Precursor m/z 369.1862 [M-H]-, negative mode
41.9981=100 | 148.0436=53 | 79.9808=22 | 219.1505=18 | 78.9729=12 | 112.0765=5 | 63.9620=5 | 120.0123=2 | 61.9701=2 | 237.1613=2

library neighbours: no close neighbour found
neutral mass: 370.1926
candidate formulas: C16H35O5PS (-2.2 ppm), C18H30N2O4S (+2.3 ppm), C17H32ClFO5 (+3.4 ppm); 29 CHNOPSFCl formulas within 5 ppm
formula: C18H30N2O4S
diagnostic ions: 41.9981 = cyanate
name: N-cyclobutylmethanesulfonyl-4-cyclopentaneamidocyclohexane-1-carboxamide
smiles: C1CCC(C(=O)NC2CCC(C(=O)NS(=O)(=O)CC3CCC3)CC2)C1
instrument: Orbitrap ID-X
collision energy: NCE 60
